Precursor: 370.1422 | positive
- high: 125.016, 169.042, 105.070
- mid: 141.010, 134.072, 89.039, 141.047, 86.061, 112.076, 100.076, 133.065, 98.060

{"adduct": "[M+H]+", "formula": "C18H24ClNO5", "fragments": "169.042 C9H10ClO+, 125.016 C7H6Cl+, 105.070 C8H9+", "smiles": "C1COCCC1N(CCC(=O)O)C(=O)C(C)Oc1ccc(Cl)cc1C", "instrument": "Bruker timsTOF Pro 2", "collision_energy": "60 eV", "ccs": "249.6"}
